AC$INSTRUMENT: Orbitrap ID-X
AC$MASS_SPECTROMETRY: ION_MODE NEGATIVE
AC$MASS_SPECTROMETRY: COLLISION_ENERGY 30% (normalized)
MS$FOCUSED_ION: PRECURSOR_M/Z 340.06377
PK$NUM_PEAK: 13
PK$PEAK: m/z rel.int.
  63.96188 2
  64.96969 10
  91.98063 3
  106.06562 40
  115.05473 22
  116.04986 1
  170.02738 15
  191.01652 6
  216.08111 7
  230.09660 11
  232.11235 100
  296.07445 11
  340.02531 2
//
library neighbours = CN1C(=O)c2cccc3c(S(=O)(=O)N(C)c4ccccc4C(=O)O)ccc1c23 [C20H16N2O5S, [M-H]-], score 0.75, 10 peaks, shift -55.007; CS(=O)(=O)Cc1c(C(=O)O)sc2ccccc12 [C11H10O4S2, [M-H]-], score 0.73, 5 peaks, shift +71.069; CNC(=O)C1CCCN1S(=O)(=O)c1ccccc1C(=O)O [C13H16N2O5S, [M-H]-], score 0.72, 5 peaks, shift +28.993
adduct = [M-H]-
neutral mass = 341.0722
candidate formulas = C12H16N5O3PS (-0.3 ppm), C13H16ClN5O2S (-0.8 ppm), C18H15NO4S (-3.3 ppm), C12H14F3NO7 (-3.5 ppm), C11H20NO7PS (+3.6 ppm); 46 CHNOPSFCl formulas within 5 ppm
formula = C18H15NO4S
neutral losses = CO2 (carbon dioxide) to 296.07445
name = 2-[methyl(1-naphthylsulfonyl)amino]benzoic acid
smiles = CN(c1ccccc1C(=O)O)S(=O)(=O)c1cccc2ccccc12
